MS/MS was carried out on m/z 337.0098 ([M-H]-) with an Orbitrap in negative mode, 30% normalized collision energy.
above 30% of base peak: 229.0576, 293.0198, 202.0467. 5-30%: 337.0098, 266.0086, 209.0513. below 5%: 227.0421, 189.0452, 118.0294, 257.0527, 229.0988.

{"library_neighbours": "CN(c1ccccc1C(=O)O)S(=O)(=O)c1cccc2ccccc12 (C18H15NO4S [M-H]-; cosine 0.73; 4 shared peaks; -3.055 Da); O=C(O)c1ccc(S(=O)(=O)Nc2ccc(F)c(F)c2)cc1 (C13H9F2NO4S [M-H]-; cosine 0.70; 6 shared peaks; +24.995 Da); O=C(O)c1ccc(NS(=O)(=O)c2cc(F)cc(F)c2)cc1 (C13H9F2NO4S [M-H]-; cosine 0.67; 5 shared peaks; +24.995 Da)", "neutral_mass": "338.0173", "candidate_formulas": "C14H8F2N2O4S (-0.6 ppm), C8H14Cl2F2N4O2S (-3.5 ppm), C9H17ClFO6PS (+4.4 ppm); 67 CHNOPSFCl formulas within 5 ppm", "formula": "C14H8F2N2O4S", "fragments": "293.0198 C13H7F2N2O2S-, 266.0086 C12H6F2NO2S-", "smiles": "O=S(=O)(Nc1cc(F)c(F)cc1C(=O)O)c1ccccc1C#N"}
